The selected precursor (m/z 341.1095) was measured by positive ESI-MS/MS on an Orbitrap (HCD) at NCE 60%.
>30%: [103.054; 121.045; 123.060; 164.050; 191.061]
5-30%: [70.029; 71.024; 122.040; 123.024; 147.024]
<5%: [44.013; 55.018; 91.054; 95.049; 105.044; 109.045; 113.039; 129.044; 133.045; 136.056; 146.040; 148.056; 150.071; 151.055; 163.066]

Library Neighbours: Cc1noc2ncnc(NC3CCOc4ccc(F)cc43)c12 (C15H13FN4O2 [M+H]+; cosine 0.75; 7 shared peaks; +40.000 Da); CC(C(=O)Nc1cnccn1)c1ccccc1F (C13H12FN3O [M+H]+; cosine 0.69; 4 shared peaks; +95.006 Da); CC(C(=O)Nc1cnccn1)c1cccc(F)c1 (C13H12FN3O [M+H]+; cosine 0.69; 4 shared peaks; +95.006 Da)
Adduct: [M+H]+
Neutral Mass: 340.1023
Formula: C19H14F2N2O2
Fragments: 191.061 C10H8FN2O+; 123.060 C8H8F+; 121.045 C8H6F+
Diagnostic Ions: 109.045 = fluorobenzyl
Smiles: CC(C(=O)c1ccc(F)cc1)n1cnc(-c2ccc(F)cc2)cc1=O
